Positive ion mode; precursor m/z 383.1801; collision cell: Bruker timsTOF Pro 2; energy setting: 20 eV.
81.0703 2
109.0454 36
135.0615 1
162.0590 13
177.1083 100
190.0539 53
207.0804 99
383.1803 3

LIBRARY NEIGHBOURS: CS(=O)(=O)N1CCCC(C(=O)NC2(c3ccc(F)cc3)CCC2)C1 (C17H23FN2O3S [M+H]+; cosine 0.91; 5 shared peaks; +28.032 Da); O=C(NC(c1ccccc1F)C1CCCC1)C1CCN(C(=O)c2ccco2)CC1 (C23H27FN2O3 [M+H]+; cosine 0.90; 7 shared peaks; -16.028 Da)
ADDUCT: [M+H]+
NEUTRAL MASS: 382.1726
FORMULA: C19H27FN2O3S
FRAGMENTS: 190.0539 C7H12NO3S+, 177.1083 C12H14F+, 109.0454 C7H6F+
DIAGNOSTIC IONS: 109.0454 = fluorobenzyl
SMILES: C1C(C(=O)NC(c2ccc(F)cc2)C2CCCC2)CCCN1S(C)(=O)=O
NAME: N-[cyclopentyl(4-fluorophenyl)methyl]-1-methanesulfonylpiperidine-3-carboxamide
